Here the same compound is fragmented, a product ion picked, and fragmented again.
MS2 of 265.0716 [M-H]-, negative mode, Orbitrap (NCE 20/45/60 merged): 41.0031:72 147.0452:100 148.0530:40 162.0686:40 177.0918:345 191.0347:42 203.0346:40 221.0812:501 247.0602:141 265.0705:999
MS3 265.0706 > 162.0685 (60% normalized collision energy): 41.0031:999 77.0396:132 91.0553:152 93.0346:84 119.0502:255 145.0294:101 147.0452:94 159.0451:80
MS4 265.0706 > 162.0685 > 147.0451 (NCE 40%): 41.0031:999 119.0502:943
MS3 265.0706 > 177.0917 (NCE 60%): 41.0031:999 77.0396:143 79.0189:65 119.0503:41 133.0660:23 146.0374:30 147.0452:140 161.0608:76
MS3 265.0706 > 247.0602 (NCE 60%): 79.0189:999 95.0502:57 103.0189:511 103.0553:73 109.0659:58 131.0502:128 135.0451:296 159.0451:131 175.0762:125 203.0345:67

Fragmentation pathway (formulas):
C13H13O6- -(C3H3O4)-> C10H10O2- -(CH3)-> C9H7O2-
C13H13O6- -(C2O4)-> C11H13O2-
C13H13O6- -(H2O)-> C13H11O5-
Q: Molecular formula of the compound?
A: C13H14O6
Q: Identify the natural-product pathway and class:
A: Shikimates and Phenylpropanoids; Coumarins; Isocoumarins
Q: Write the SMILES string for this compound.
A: c1(C(=O)O)c(O)c(C)c2c(c1O)C(=O)OC(C)C2C
Q: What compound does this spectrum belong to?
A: Dihydrocitrinone
Q: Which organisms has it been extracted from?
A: Penicillium citrinum
